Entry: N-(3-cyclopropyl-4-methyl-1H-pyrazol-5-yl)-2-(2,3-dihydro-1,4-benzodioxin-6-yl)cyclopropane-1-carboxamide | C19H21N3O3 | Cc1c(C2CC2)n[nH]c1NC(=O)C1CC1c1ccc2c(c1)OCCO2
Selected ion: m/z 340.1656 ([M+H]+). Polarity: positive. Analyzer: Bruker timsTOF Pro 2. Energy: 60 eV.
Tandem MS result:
TALL (above 30% of base peak)	103.055 [C8H7+] / 119.049 [C8H7O+] / 131.050 [C9H7O+]
MEDIUM (5-30%)	77.039 [C6H5+] / 91.055 [C7H7+] / 96.056 [C4H6N3+] / 97.064 / 115.055 [C9H7+] / 138.103 [C7H12N3+] / 160.052 [C8H6N3O+] / 175.076 [C11H11O2+] / 185.060 [C12H9O2+]
